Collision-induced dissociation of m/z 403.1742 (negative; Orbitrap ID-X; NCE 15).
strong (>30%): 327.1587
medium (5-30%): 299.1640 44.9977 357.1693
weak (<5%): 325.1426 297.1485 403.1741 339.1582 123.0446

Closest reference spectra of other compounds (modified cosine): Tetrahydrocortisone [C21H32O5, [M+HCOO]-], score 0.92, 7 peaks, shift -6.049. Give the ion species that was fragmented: [M+HCOO]-. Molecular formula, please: C21H26O5. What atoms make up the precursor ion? C22H27O7-. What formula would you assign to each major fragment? 357.1693 C21H25O5-; 327.1587 C20H23O4-; 299.1640 C19H23O3-. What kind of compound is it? Hydroxysteroids. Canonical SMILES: CC12C=CC(=O)C=C1CCC1C2C(=O)CC2(C)C1CCC2(O)C(=O)CO. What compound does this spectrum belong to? prednisone.
